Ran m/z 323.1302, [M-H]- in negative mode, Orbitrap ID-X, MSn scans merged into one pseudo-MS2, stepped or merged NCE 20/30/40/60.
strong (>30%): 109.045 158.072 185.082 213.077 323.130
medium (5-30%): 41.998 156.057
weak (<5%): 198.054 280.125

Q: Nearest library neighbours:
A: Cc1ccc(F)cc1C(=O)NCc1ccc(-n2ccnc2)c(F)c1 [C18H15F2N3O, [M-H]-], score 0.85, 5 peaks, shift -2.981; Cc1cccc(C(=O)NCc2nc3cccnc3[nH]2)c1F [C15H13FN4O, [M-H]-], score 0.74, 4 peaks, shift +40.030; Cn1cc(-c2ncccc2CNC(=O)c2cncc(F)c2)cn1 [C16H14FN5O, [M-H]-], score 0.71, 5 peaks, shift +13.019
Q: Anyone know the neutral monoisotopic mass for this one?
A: 324.1386
Q: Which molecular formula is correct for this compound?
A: C18H17FN4O
Q: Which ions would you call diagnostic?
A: 41.998 = cyanate
Q: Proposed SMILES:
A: Cn1nccc1-c1cncc(CNC(=O)Cc2ccc(F)cc2)c1
